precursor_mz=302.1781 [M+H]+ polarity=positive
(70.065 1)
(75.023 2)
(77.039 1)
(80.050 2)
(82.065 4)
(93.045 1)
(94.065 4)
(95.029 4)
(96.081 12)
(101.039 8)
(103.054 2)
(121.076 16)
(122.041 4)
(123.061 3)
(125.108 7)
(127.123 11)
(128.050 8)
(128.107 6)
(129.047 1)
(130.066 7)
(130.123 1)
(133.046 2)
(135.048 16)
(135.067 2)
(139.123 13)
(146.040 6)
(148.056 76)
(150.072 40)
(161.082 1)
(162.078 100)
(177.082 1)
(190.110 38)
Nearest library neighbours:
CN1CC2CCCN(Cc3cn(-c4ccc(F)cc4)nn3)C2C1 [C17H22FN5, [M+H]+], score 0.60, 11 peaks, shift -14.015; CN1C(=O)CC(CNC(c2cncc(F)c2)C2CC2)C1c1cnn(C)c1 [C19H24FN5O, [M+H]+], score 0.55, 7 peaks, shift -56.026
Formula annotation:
C16H20FN5
Proposed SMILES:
c1cc(F)ccc1-n1cc(CN2CC3CN(C)CC3C2)nn1
MS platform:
Bruker timsTOF Pro 2
Energy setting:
40 eV
CCS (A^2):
170.9
